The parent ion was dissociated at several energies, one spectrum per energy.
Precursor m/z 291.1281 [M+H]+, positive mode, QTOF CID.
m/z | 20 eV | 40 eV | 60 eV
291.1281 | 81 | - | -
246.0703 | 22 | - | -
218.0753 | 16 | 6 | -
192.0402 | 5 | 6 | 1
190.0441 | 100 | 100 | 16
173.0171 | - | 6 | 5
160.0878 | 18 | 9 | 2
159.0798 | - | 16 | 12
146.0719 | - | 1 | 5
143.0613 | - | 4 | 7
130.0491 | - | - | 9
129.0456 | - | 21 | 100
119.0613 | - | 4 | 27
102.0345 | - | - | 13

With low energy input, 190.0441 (C9H8N3S+) is the prominent product ion; with high energy input, 129.0456 (C8H5N2+) is.
Fragments: 246.0703 C12H12N3OS+; 218.0753 C11H12N3S+; 190.0441 C9H8N3S+; 160.0878 C9H10N3+; 129.0456 C8H5N2+
Formula: C14H18N4OS
Smiles: CC(SCc1nc(N)c2ccccc2n1)C(=O)N(C)C
